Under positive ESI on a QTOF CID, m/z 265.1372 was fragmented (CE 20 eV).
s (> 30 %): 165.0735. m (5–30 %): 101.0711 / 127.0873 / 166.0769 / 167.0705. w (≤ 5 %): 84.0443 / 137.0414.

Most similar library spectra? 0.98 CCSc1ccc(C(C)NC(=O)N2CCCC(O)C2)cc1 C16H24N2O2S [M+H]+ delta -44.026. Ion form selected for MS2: [M+H]+. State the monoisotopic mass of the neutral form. 264.1296. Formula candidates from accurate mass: C14H20N2OS (+1.1 ppm), C13H22ClFO2 (+2.6 ppm), C12H22FO3P (+3.3 ppm), C11H18F2N2O3 (+5.2 ppm), C16H21ClO (+6.9 ppm); 16 CHNOPSFCl formulas within 10 ppm. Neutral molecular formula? C14H20N2OS. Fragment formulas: 165.0735 C10H13S+; 127.0873 C6H11N2O+; 101.0711 C4H9N2O+. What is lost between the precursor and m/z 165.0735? C4H8N2O. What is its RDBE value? 6. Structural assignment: CCSc1ccc(C(C)NC(=O)N2CCC2)cc1.
